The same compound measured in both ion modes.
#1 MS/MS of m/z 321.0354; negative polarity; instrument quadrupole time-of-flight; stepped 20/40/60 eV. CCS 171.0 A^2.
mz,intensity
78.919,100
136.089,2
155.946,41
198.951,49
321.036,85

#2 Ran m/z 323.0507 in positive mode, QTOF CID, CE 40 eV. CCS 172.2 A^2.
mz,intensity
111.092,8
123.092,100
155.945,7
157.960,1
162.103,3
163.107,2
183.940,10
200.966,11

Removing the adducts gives 322.0427 from 321.0354 as [M-H]-, 322.0434 from 323.0507 as [M+H]+.
Composition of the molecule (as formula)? C13H15BrN4O. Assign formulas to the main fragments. from the [M+H]+ precursor, 200.966 C6H6BrN2O+; 183.940 C6H3BrNO+; 155.945 C5H3BrN+; 123.092 C7H11N2+; 111.092 C6H11N2+. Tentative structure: Cc1nn(C)c(C)c1CNC(=O)c1cncc(Br)c1.
